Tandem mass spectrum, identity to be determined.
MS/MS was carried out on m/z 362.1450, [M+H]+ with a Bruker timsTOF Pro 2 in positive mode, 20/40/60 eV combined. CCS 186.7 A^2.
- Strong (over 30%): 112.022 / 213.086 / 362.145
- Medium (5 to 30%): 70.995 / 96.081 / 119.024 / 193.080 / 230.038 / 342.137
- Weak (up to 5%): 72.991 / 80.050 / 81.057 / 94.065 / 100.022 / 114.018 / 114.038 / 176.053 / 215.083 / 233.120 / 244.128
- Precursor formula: C17H21FN5OS+
- Annotate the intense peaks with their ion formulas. 213.086 C10H14FN2S+, 193.080 C10H13N2S+, 119.024 C6H3N2O+, 112.022 C5H6NS+, 96.081 C6H10N+
- Suggest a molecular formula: C17H20FN5OS
- how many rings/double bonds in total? 10
- Structural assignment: Cc1nc(CN2CC(F)CC2CN(C)C(=O)c2c[nH]c(C#N)c2)cs1
